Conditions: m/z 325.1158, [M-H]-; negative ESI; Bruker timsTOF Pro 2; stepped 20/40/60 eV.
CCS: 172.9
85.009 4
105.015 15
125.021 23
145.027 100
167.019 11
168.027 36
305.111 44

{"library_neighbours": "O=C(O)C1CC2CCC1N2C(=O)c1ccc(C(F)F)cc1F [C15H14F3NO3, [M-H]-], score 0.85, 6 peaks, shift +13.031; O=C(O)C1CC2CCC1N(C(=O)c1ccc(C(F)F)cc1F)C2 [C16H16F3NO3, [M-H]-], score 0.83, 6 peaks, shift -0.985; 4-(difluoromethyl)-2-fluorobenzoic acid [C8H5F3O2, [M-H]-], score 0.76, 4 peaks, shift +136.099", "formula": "C16H17F3N2O2", "groups": "amide, lactam, benzene ring, aryl fluoride", "smiles": "O=C(Cc1cc(F)c(F)cc1F)NC1CCC(=O)NC1C1CC1"}
